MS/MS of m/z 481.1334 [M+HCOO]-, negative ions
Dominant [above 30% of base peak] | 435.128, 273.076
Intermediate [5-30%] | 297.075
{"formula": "C21H24O10", "rdbe": "10", "class": "Flavonoid glycosides", "smiles": "O=C(CCc1ccc(O)cc1)c1c(O)cc(OC2OC(CO)C(O)C(O)C2O)cc1O", "name": "Trilobatin", "reported_from": "Lithocarpus polystachyus, Lithocarpus litseifolius, Lithocarpus pachyphyllus, Balanophora tobiracola, among others", "instrument": "Orbitrap ID-X", "collision_energy": "15% (normalized)"}
